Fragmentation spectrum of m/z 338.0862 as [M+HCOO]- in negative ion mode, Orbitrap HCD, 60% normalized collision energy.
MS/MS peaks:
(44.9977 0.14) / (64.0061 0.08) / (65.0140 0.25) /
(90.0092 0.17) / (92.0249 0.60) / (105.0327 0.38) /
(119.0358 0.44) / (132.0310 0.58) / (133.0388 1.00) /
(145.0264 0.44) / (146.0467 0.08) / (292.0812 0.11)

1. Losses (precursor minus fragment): CH2O2 (formic acid from the adduct) to 292.0812
2. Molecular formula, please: C13H10F3N5
3. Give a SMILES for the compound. FC(F)(F)c1cccc(CNc2ncnc3[nH]ncc23)c1
